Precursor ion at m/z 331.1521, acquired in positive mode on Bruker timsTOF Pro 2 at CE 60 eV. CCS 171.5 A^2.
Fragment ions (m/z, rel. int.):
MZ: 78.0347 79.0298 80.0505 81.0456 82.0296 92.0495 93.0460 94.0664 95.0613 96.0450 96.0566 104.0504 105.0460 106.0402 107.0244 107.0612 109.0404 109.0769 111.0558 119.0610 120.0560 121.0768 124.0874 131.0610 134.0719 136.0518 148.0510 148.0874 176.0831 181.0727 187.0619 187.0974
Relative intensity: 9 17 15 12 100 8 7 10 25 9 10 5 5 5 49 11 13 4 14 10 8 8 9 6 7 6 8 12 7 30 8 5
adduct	[M+H]+
neutral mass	330.1440
formula	C15H18N6O3
smiles	Cc1nc(C2CCCN(c3c(C#N)c(=O)n(C)c(=O)n3C)C2)no1
